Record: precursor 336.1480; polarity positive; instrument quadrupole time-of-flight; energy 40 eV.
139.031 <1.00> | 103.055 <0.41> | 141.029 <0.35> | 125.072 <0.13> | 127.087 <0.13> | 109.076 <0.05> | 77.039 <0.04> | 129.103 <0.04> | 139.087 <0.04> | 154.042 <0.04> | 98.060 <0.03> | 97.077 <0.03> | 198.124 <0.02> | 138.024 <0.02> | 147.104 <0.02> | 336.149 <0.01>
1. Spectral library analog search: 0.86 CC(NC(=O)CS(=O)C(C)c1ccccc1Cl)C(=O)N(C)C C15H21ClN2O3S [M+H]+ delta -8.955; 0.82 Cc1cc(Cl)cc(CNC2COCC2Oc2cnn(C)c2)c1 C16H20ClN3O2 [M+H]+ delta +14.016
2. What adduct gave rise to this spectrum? [M+H]+
3. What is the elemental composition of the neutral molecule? C17H22ClN3O2
4. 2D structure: Cc1nn(C)c(C)c1OCC(=O)N(C)C(C)c1ccc(Cl)cc1
